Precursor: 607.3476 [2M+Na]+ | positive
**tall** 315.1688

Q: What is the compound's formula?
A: C16H24N2O3
Q: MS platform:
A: Bruker timsTOF Pro 2
Q: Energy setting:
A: 20 eV
Q: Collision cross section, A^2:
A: 241.7
